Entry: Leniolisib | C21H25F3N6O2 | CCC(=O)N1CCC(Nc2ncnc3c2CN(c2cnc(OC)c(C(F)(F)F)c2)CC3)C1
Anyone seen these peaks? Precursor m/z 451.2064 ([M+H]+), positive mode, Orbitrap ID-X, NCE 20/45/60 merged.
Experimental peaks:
#m/z	rel. int.	assignment
70.0651	36	C4H8N+
122.0714	17	C6H8N3+
124.0870	60
147.0919	21	C9H11N2+
174.1029	84	C10H12N3+
191.1294	37	C10H15N4+
247.1557	100	C13H19N4O+
451.2063	48	C21H26F3N6O2+
